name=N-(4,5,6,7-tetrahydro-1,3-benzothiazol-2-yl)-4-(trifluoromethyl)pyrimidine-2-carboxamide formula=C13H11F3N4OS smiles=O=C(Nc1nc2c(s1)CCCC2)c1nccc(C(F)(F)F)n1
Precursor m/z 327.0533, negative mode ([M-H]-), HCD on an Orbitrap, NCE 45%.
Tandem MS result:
Peak,m/z (Th),Int.,annotation
1,41.9980,0.474,CNO-
2,50.0031,0.279,
3,77.0138,0.495,
4,147.0166,1.000,
5,327.0525,0.350,C13H10F3N4OS-
